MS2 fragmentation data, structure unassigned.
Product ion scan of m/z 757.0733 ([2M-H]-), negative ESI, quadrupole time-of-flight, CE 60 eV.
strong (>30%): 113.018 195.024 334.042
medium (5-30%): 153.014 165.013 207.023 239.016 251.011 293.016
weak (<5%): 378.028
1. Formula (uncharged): C16H14ClN3O4S
2. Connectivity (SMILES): O=C(O)c1csc(CNC(=O)C2CC(=O)N(c3ccccc3Cl)C2)n1
